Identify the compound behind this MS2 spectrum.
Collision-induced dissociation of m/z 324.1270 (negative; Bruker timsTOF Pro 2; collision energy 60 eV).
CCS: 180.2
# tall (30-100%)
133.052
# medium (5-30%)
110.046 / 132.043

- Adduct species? [M-H]-
- Neutral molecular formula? C17H16FN5O
- Functional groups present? amide, aniline nitrogen, benzene ring, pyridine, pyrrolidine, imidazole, aryl fluoride
- Enter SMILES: O=C(Nc1nc2cnccc2[nH]1)C1CCN(c2ccccc2F)C1
- Molecule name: 1-(2-fluorophenyl)-N-{1H-imidazo[4,5-c]pyridin-2-yl}pyrrolidine-3-carboxamide
